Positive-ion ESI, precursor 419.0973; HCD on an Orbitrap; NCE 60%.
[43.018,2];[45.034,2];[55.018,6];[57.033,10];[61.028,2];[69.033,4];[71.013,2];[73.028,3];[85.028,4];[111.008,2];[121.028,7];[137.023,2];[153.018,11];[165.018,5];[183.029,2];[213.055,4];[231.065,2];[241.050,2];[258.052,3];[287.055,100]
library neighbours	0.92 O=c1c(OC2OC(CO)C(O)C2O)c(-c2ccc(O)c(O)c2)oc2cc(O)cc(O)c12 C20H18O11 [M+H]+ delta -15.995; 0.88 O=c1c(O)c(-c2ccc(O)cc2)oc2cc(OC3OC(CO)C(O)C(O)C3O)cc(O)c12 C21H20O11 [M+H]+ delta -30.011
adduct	[M+H]+
formula	C20H18O10
neutral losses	C5H8O4 (an anhydropentose) to 287.055
class	Phenylpropanoids and polyketides > Flavonoids > Flavonoid glycosides
groups	phenol, alcohol, benzene ring
name	Juglanin
smiles	O=c1c(OC2OC(CO)C(O)C2O)c(-c2ccc(O)cc2)oc2cc(O)cc(O)c12
reported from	Rosa gallica, Polygonum aviculare and 25 more
